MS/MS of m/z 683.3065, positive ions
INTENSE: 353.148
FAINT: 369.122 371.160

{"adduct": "[2M+Na]+", "formula": "C18H22N2O4", "precursor_ion": "C36H44N4NaO8+", "instrument": "Bruker timsTOF Pro 2", "collision_energy": "20 eV", "ccs": "265.1"}
